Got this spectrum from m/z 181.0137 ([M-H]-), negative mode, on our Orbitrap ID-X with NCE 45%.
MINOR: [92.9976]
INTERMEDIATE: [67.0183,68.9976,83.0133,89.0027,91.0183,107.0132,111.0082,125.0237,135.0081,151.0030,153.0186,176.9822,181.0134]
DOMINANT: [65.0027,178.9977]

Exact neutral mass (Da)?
182.0215
The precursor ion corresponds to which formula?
C8H5O5-
Which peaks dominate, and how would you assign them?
153.0186 C7H5O4-, 151.0030 C7H3O4-, 135.0081 C7H3O3-
Which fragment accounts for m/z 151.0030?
C7H3O4-
Which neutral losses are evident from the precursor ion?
CO (carbon monoxide) to 153.0186, CH2O (formaldehyde) to 151.0030
What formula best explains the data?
C8H6O5
Number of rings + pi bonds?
6
State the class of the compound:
Phenols
Natural-product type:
Polyketides / Phloroglucinols
Substructures:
aldehyde, phenol, benzene ring
Please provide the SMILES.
O=Cc1c(O)cc(O)c(C=O)c1O
Which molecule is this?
2,4,6-Trihydroxyisophthalaldehyde
Natural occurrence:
Eucalyptus globulus, Bruguiera sexangula, Bruguiera exaristata
